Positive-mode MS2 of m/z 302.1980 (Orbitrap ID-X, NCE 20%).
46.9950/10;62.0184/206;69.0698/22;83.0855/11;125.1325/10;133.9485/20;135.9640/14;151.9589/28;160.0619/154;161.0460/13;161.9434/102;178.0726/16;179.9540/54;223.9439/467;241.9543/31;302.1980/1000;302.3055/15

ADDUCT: [M+H]+
FORMULA: C16H23N5O
